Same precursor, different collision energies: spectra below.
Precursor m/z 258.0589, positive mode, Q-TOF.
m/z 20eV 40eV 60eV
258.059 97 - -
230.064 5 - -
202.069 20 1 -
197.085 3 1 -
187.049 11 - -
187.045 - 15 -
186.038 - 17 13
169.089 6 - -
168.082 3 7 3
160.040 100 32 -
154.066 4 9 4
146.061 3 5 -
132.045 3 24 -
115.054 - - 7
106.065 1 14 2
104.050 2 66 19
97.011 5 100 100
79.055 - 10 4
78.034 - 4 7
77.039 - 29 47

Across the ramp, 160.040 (C9H6NO2+) is the base peak at the low end and 97.011 (C5H5S+) at the high end.
- Adduct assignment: [M+H-CH3OH]+
- Assign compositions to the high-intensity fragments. 202.069 C12H12NS+, 187.045 C11H9NS+, 186.038 C11H8NS+, 160.040 C9H6NO2+, 132.045 C8H6NO+, 106.065 C7H8N+, 104.050 C7H6N+, 97.011 C5H5S+
- Best-fit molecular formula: C15H15NO3S
- Connectivity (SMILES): C(=O)(Cc1ccsc1)Nc1cc(C(=O)OC)ccc1C
- Library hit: methyl 4-methyl-3-[2-(thiophen-3-yl)acetamido]benzoate
